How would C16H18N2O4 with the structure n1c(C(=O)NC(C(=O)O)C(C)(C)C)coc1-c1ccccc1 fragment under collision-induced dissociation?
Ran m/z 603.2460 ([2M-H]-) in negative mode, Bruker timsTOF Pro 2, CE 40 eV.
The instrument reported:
mz,intensity,formula
301.119,100,C16H17N2O4-
120.045,9,C7H6NO-
144.047,3,C9H6NO-
257.129,2,C15H17N2O2-
